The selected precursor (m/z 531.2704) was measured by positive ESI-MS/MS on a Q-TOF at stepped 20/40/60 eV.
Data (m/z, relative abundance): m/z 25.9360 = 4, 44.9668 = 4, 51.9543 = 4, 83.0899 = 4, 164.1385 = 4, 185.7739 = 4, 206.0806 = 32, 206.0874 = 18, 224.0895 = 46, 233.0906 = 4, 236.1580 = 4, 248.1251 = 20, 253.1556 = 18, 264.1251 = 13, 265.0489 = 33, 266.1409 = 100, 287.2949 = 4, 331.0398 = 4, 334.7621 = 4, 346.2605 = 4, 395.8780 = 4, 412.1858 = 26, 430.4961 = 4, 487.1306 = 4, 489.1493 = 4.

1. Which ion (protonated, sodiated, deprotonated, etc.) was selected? [2M+H]+
2. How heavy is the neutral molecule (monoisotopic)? 265.1314
3. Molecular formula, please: C14H19NO4
4. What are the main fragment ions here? 266.1409 C14H20NO4+; 224.0895 C11H14NO4+; 206.0806 C11H12NO3+
5. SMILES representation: Cc1cc(C)c(C(=O)O)cc1NC(=O)COC(C)C
6. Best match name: 2,4-dimethyl-5-[2-(propan-2-yloxy)acetamido]benzoic acid
